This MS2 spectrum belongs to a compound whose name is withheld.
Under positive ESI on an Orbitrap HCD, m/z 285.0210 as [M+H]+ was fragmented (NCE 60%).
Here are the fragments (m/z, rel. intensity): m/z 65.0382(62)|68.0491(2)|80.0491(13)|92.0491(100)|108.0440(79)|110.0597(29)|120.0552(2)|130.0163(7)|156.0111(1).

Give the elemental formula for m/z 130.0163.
C4H5ClN3+
Elemental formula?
C10H9ClN4O2S
Best-matching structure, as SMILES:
Nc1ccc(S(=O)(=O)Nc2ccc(Cl)nn2)cc1
State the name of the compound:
Sulfachloropyridazine
